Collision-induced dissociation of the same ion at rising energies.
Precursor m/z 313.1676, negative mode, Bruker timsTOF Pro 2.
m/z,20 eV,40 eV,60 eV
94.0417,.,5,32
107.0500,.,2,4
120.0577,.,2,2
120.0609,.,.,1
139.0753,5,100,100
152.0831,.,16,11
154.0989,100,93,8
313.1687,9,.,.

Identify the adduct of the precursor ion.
[M-H]-
Determine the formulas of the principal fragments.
154.0989 C7H12N3O-, 152.0831 C7H10N3O-, 94.0417 C4H4N3-
What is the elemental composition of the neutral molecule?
C17H22N4O2
Name:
1-(2,3-dihydro-1H-inden-2-yl)-3-[3-(2-methoxyethyl)-1-methyl-1H-pyrazol-5-yl]urea
Can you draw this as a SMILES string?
COCCc1cc(NC(=O)NC2Cc3ccccc3C2)n(C)n1
